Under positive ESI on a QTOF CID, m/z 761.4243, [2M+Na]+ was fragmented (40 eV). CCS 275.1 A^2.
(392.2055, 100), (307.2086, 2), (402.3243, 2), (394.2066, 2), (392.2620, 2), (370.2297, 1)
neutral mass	369.2165
formula	C20H27N5O2
